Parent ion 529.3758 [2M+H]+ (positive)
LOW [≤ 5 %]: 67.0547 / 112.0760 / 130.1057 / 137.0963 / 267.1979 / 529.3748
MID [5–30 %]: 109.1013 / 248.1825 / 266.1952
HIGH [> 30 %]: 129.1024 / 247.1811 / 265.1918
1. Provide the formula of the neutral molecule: C15H24N2O2
2. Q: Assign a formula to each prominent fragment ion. 265.1918 C15H25N2O2+, 247.1811 C15H23N2O+, 129.1024 C6H13N2O+, 112.0760 C6H10NO+, 109.1013 C8H13+
3. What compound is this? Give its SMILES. O=C(CC1CC2CCC1C2)NCCC1CCC(=O)N1
4. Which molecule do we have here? 2-{bicyclo[2.2.1]heptan-2-yl}-N-{2-[(2S)-5-oxopyrrolidin-2-yl]ethyl}acetamide
5. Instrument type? Bruker timsTOF Pro 2
6. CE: 20/40/60 eV combined
7. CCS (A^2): 231.4
